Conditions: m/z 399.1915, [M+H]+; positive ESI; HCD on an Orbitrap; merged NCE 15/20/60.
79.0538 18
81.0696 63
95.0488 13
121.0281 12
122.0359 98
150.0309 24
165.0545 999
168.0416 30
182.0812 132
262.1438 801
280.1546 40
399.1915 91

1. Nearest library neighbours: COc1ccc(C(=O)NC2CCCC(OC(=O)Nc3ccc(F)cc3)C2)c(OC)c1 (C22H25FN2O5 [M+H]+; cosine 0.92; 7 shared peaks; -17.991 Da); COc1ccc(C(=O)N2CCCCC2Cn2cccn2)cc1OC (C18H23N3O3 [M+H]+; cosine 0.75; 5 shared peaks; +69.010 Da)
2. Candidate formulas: C22H26N2O5 (+0.1 ppm), C17H35ClN2O2S2 (+3.5 ppm), C12H28Cl2N10O (+4.4 ppm), C21H29F2O3P (+5.0 ppm); 47 CHNOPSFCl formulas within 5 ppm
3. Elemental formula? C22H26N2O5
4. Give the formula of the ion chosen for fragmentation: C22H27N2O5+
5. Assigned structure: COc1cccc(C(=O)NC2CCCC(OC(=O)Nc3ccccc3)C2)c1OC
